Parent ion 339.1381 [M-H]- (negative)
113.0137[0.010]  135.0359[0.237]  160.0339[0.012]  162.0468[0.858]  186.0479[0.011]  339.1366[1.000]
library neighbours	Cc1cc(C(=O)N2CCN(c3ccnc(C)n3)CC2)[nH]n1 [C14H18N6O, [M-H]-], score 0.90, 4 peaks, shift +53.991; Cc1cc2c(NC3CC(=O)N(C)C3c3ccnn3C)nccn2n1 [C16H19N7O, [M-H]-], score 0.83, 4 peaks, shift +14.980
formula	C17H17FN6O
fragments	162.0468 C8H5FN3-
smiles	CN1C(=O)CC(Nc2ncnc3ccc(F)cc23)C1c1ccnn1C
instrument	Bruker timsTOF Pro 2
collision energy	20/40/60 eV combined
ccs	187.7
